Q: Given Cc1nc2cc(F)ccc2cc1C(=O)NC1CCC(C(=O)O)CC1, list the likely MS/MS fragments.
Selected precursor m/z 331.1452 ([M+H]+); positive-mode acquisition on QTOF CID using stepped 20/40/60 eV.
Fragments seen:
331.1463:100[C18H20FN2O3+] 205.0779:3[C11H10FN2O+] 190.0674:10[C11H9FNO+] 188.0515:33[C11H7FNO+] 162.0721:3[C10H9FN+] 160.0564:38[C10H7FN+] 134.0447:3 133.0455:20
CCS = 183.6
